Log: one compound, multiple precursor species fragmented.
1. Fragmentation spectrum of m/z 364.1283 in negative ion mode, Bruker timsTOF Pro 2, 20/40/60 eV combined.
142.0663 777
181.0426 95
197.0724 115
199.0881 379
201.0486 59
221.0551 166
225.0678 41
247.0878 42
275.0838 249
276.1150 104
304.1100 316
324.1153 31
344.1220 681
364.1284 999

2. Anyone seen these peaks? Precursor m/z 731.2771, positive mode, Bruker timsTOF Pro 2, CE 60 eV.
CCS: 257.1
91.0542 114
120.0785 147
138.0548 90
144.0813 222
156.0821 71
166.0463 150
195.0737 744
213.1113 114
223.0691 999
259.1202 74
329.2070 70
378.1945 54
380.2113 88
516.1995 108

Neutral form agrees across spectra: 365.1356 from 364.1283 as [M-H]-; 365.1349 from 731.2771 as [2M+H]+.
What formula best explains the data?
C18H18F3N3O2
Label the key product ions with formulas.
from the [M-H]- precursor, 344.1220 C18H16F2N3O2-; 304.1100 C18H14N3O2-; 221.0551 C8H8F3N2O2-; 199.0881 C12H11N2O-; 142.0663 C10H8N-
Suggested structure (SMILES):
c1ccc2ccccc2c1NC(=O)CNC(=O)C1CNCC1C(F)(F)F
Title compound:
rac-N-(naphthalen-1-yl)-2-{[(3R,4R)-4-(trifluoromethyl)pyrrolidin-3-yl]formamido}acetamide
